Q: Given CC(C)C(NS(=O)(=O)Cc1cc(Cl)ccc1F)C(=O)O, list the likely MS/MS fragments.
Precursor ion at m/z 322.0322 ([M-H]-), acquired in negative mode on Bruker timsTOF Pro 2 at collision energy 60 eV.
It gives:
63.9621 123
77.9649 31
78.9740 71
79.9582 111
108.9851 72
114.0548 42
116.0717 999
126.0112 504
143.0066 445
154.0067 408
201.9724 34
CCS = 166.4
